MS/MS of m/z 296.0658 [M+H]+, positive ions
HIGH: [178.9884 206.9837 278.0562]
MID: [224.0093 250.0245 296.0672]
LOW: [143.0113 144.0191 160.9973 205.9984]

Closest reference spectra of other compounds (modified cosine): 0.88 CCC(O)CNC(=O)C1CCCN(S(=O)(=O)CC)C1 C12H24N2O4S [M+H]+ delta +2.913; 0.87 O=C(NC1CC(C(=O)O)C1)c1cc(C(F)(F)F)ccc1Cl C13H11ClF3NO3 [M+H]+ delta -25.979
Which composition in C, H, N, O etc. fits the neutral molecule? C12H13ClF3NO2
Which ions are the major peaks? 278.0562 C12H12ClF3NO+; 250.0245 C10H8ClF3NO+; 224.0093 C8H6ClF3NO+; 206.9837 C8H3ClF3O+
What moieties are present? amide, alcohol, benzene ring, trifluoromethyl, aryl chloride
Please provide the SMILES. C(CO)C(C)NC(=O)c1cc(Cl)cc(C(F)(F)F)c1
Which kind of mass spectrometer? Bruker timsTOF Pro 2
Energy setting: 20/40/60 eV combined
CCS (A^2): 165.0
